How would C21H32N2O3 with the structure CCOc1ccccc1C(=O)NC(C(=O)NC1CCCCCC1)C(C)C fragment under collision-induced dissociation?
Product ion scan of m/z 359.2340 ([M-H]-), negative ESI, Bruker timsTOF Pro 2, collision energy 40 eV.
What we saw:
LARGE (>30%):
93.035 131.039 194.106 331.204
MEDIUM (5-30%):
118.030 136.042 148.041 193.101
